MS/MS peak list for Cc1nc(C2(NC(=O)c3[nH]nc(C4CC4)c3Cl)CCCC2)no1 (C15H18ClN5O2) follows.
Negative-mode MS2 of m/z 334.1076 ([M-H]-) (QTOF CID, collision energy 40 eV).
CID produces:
  [83.026, 1000]
  [141.023, 160]
  [148.088, 88]
  [274.085, 63]
